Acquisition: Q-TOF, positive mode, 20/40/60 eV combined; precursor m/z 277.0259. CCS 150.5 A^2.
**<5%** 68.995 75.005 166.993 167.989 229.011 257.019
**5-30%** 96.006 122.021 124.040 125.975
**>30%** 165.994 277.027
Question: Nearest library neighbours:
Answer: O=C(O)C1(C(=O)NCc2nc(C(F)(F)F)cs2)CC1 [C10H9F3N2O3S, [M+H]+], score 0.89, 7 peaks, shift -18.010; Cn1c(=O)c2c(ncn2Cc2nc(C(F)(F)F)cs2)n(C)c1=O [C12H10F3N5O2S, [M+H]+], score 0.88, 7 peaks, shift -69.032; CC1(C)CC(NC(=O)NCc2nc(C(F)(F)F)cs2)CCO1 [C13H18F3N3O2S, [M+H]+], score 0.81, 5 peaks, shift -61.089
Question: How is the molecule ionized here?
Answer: [M+H-H2O]+
Question: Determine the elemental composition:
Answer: C10H9F3N2O3S
Question: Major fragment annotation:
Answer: 165.994 C5H3F3NS+, 124.040 C6H6NO2+
Question: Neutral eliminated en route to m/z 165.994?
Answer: C5H5NO2
Question: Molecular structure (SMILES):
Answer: O=C(O)C1CC1C(=O)NCc1nc(C(F)(F)F)cs1
Question: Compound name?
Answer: 2-({[4-(trifluoromethyl)-1,3-thiazol-2-yl]methyl}carbamoyl)cyclopropane-1-carboxylic acid
